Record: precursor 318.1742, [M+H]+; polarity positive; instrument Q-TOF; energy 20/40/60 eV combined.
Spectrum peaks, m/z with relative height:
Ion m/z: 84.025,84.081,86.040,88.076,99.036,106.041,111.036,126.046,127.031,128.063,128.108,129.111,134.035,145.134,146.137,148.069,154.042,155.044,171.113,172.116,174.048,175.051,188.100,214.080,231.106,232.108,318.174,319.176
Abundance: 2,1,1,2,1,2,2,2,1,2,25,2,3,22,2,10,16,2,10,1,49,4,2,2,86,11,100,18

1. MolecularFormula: C13H21F2N5O2
2. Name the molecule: 3-[1-(2,2-difluoroethyl)-1H-pyrazol-3-yl]-1-[2-(morpholin-4-yl)propyl]urea
3. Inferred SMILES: CC(CNC(=O)Nc1ccn(CC(F)F)n1)N1CCOCC1
